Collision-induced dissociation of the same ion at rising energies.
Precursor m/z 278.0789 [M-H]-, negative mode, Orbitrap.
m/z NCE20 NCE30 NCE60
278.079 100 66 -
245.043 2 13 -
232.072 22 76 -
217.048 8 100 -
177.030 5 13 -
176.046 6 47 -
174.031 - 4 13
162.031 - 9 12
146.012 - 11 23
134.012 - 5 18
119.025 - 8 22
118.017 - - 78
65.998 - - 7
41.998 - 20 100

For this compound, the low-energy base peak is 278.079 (C12H12N3O5-) and the high-energy base peak is 41.998 (CNO-).
{"formula": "C12H13N3O5", "smiles": "Cc1noc2ncc(C(=O)NCC(C)(O)C(=O)O)cc12"}
